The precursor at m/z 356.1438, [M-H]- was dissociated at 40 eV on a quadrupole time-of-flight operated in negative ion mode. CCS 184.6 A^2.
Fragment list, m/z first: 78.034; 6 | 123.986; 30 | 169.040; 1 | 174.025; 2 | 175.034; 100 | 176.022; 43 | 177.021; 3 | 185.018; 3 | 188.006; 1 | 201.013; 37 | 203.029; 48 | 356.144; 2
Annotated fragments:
203.029 C10H7N2OS-; 201.013 C10H5N2OS-; 175.034 C9H7N2S-; 123.986 C5H2NOS-; 78.034 C5H4N-
From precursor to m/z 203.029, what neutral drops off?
C9H15NO
Assigned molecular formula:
C19H23N3O2S
Structural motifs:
amide, pyridine, thiophene
Suggested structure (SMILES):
C(=O)(NC1CCC(CC)CC1)c1sccc1NC(=O)c1ccncc1
